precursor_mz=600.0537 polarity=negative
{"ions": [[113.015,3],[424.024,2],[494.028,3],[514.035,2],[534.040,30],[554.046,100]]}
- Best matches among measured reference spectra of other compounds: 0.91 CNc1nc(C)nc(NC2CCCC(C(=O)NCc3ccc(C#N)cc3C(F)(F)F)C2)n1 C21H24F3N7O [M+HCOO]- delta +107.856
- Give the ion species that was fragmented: [M+HCOO]-
- Top-ranked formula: C22H17Cl2F6N3O3
- Can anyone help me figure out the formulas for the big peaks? 554.046 C22H16Cl2F6N3O3-, 534.040 C22H15Cl2F5N3O3-
- What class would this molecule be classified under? Benzoic acids and derivatives
- Which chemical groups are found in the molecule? amide, benzene ring, trifluoromethyl, aryl chloride
- Chemical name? Fluralaner
- Annotation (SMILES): Cc1cc(C2=NOC(c3cc(Cl)cc(Cl)c3)(C(F)(F)F)C2)ccc1C(=O)NCC(=O)NCC(F)(F)F
- Which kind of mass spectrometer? Orbitrap ID-X
- CE: NCE 20
